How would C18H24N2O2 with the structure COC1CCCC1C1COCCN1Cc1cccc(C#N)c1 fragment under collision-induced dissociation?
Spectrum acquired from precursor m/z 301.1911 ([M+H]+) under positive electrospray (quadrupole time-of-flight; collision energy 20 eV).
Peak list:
strong (>30%): 201.1026 301.1915
medium (5-30%): 159.0923 269.1649
weak (<5%): 116.0504
Collision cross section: 172.0
